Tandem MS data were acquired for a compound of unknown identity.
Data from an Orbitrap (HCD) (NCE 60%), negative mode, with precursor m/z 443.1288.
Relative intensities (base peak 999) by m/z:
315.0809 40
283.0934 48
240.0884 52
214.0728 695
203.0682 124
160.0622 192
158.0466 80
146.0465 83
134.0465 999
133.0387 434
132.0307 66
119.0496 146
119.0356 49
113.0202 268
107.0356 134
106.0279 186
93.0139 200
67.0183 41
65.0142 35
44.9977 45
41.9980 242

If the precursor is [M+HCOO]-, then M = 443.1288 - 44.9982 = 398.1306 Da.
Candidates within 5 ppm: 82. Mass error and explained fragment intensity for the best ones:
C10H18F3N10O2P +0.5 ppm, 100%
C19H16F2N6O2 +0.8 ppm, 100%
C12H24FN6O4PS +1.2 ppm, 100%
C16H17F3N6O3 -2.1 ppm, 99%
C19H16F2N6O2 and C10H18F3N10O2P explain the fragments about equally well. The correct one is C19H16F2N6O2 (+0.8 ppm, RDBE 14).
Major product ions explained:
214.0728 C10H8N5O-, loss of C10H9F2NO3
158.0466 C7H4N5-, loss of C13H13F2NO4
113.0202 C6H3F2-, loss of C14H14N6O4
93.0139 C6H2F-, loss of C14H15FN6O4
41.9980 CNO-, loss of C19H17F2N5O3; cyanate
Substructure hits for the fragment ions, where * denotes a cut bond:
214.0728 *n1ncc2c(NCc3ccco3)ncnc21
113.0202 *c1ccc(F)cc1F
Structure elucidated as O=C(NCCn1ncc2c(NCc3ccco3)ncnc21)c1ccc(F)cc1F; its formula is C19H16F2N6O2.
Isomers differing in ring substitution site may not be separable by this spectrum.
